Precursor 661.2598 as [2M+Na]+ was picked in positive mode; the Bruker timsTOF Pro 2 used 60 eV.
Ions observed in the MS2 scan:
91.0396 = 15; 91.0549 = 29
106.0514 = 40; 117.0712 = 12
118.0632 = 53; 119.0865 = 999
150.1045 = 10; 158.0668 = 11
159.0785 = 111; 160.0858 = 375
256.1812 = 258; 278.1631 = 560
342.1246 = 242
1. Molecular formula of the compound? C16H21N3O2S
2. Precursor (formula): C32H42N6NaO4S2+
3. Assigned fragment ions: 342.1246 C16H21N3NaO2S+, 119.0865 C9H11+
4. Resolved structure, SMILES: Cc1ccc(CS(=O)(=O)c2nnc3n2CCCCC3)cc1C
